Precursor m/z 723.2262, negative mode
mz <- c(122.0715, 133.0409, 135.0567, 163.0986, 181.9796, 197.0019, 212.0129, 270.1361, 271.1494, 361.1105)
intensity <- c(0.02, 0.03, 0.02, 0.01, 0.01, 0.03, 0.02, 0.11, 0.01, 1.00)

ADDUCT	[2M-H]-
FORMULA	C15H18N6O3S
SMILES	Cc1noc2ncc(S(=O)(=O)N3CCN(C)C(c4ncc[nH]4)C3)cc12
INSTRUMENT	Bruker timsTOF Pro 2
COLLISION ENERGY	stepped 20/40/60 eV
CCS	236.8
